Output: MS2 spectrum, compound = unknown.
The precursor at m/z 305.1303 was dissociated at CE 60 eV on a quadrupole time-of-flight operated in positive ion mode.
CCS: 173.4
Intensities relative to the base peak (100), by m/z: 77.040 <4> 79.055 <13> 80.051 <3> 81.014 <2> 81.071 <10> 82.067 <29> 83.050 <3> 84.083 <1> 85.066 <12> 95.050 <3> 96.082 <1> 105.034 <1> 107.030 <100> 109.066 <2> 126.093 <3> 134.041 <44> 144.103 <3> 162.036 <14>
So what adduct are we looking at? [M+H]+. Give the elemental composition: C16H17FN2O3. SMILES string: O=C(O)CC1CCN(C(=O)c2cc3c(F)cccc3[nH]2)CC1.
